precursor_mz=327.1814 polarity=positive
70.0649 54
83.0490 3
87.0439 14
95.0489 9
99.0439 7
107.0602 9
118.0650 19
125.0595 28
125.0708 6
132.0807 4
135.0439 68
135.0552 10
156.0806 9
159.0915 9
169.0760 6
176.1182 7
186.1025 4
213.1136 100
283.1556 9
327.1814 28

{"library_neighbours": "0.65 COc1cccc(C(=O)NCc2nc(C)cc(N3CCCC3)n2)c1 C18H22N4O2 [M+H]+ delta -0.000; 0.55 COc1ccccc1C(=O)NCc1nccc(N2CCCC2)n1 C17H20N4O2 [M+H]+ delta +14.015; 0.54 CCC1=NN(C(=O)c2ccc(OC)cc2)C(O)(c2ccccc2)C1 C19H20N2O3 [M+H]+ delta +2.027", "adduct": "[M+H]+", "formula": "C18H22N4O2", "smiles": "Cc1cccc(-c2nnc(C)c(N3CCC4(CC3)OCCO4)n2)c1", "instrument": "Orbitrap ID-X", "collision_energy": "NCE 60%"}
